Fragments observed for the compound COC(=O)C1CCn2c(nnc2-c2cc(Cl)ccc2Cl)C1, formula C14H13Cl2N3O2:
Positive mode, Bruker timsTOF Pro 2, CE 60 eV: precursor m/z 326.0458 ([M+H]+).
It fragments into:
质荷比	相对强度	归属
78.034	18
95.061	7
135.995	14
138.011	5
144.961	5	C6H3Cl2+
152.014	8
164.002	10
170.964	7
171.972	100
225.993	5	C9H6Cl2N3+
227.002	15
230.049	5	C12H9ClN3+
240.009	6	C10H8Cl2N3+
251.002	8
264.010	14	C12H8Cl2N3+
266.026	43	C12H10Cl2N3+
Ion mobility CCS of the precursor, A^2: 169.8
